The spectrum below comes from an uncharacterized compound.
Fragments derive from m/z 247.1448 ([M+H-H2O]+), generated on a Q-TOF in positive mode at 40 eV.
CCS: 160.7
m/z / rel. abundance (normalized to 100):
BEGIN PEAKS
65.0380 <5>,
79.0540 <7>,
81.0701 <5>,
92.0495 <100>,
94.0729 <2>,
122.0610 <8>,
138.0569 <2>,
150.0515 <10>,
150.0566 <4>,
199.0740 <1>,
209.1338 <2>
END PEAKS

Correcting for [M+H-H2O]+, the parent compound comes out at 247.1448 + 17.0033 = 264.1481 Da.
Even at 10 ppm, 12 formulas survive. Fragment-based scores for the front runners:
C7H20N8OS 0.0 ppm, 90%
C14H20N2O3 +2.6 ppm, 89%
C8H21N6O2P +6.5 ppm, 87%
C7H17FN8O2 +8.5 ppm, 88%
Result: C14H20N2O3 (+2.6 ppm, RDBE 6). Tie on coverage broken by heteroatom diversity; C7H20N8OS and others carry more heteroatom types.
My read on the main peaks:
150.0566 C8H8NO2+, loss of C6H11N
122.0610 C7H8NO+, loss of C7H11NO
92.0495 C6H6N+, loss of C8H13NO2
81.0701 C6H9+, loss of C8H10N2O2
79.0540 C6H7+, loss of C8H12N2O2
65.0380 C5H5+, loss of C9H14N2O2
Substructures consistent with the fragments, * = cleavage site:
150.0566 *C(=O)c1ncc(C)cc1OC
122.0610 *c1ncc(C)cc1OC
92.0495 *c1cc(C)cnc1*
So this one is 1-(3-methoxy-5-methylpyridine-2-carbonyl)-2,2-dimethylpyrrolidin-3-ol, C14H20N2O3, with SMILES c1(OC)cc(C)cnc1C(=O)N1CCC(O)C1(C)C.
Stereochemistry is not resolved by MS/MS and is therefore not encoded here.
